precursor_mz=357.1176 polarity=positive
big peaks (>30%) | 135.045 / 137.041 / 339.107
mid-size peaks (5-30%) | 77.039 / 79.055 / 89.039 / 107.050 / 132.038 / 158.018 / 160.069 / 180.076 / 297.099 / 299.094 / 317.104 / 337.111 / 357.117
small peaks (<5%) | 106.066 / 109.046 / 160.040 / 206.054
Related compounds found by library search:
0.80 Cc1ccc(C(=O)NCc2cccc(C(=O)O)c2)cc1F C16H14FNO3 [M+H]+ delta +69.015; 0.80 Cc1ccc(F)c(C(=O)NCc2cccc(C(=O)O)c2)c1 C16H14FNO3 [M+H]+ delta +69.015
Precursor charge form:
[M+H]+
Best-fit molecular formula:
C15H15F3N4O3
Structure, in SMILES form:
CCn1ncc(NC(=O)NCc2cccc(C(=O)O)c2)c1C(F)(F)F
Which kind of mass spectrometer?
Bruker timsTOF Pro 2
CE:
stepped 20/40/60 eV
Collision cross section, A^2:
178.3
